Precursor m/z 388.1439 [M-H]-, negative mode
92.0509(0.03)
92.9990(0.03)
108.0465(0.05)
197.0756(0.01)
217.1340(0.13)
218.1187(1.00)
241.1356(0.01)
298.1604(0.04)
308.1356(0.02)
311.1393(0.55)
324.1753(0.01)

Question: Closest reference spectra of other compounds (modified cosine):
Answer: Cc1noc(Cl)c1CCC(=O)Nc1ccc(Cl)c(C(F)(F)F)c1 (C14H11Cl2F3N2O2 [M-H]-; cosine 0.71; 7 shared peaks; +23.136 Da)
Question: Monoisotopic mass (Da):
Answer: 389.1506
Question: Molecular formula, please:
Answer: C20H24ClN3O3
Question: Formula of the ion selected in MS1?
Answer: C20H23ClN3O3-
Question: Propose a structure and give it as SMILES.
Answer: Cc1noc(Cl)c1CCC(=O)Nc1ccc(C(=O)N2CCCCCC2)cc1
Question: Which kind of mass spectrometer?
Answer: Bruker timsTOF Pro 2
Question: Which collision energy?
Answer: 40 eV
Question: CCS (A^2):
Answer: 203.2
